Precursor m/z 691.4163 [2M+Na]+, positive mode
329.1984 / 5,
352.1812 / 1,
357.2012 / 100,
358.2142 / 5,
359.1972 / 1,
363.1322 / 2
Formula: C16H26N6O2
Fragments: 357.2012 C16H26N6NaO2+
Instrument: Bruker timsTOF Pro 2
Collision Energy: 40 eV
Ccs: 259.7
